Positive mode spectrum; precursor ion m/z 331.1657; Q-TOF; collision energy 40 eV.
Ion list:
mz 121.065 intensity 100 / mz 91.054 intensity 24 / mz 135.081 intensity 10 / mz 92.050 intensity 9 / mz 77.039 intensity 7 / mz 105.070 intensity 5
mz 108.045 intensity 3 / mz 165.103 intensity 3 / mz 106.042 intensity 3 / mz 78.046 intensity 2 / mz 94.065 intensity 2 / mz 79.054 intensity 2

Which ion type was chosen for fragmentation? [M+H]+. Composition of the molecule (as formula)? C18H22N2O4. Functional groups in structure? amide; methoxy; benzene ring; pyridine. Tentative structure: COc1cccc(COC(C)C(=O)NCc2cccnc2OC)c1.
